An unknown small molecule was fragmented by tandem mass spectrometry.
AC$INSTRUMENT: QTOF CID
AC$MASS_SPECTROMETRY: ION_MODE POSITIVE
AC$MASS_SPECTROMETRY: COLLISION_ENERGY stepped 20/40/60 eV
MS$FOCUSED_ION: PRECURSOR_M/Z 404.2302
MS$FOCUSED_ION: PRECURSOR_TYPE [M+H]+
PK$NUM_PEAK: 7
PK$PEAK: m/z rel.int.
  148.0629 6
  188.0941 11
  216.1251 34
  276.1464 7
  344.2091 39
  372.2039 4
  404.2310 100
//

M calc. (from [M+H]+): 404.2302 - 1.0073 = 403.2229 Da
64 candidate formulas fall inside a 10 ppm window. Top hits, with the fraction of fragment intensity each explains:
C17H30FN5O5 -0.4 ppm, 100%
C18H34N3O5P -1.7 ppm, 100%
C19H34ClN3O4 -2.1 ppm, 100%
C20H29N5O4 +2.4 ppm, 100%
C18H31F2N5OS +2.9 ppm, 100%
Parsimony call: C20H29N5O4 (+2.4 ppm, RDBE 9) beats C17H30FN5O5, which covers the fragments equally but needs more heteroatom kinds.
Here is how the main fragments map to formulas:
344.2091 C18H26N5O2+, loss of C2H4O2
276.1464 C13H18N5O2+, loss of C7H12O2
216.1251 C11H14N5+, loss of C9H16O4
188.0941 C9H10N5+, loss of C11H20O4
148.0629 C6H6N5+, loss of C14H24O4
Here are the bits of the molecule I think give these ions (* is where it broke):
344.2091 *C1(C)CCCN(c2ncnc3c2ncn3CC2(CO)CCOCC2)C1
276.1464 *n1cnc2c(N3CCCC(C)(C(=O)OC)C3)ncnc21
216.1251 *n1cnc2c(N3CCCC(*)(C)C3)ncnc21
The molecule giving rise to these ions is COC(=O)C1(C)CCCN(c2ncnc3c2ncn3CC2(CO)CCOCC2)C1 (C20H29N5O4).
